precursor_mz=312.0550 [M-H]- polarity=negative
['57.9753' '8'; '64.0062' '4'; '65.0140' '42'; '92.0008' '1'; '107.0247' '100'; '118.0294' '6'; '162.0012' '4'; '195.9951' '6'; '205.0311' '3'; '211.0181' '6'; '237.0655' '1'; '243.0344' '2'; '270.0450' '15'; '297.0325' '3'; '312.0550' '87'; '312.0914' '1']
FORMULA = C14H11N5O2S
GROUPS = methoxy, benzene ring
SMILES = COc1ccc(-c2nnc3sc(-c4cnoc4C)nn23)cc1
INSTRUMENT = Orbitrap ID-X
COLLISION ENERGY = stepped or merged NCE 20/30/60
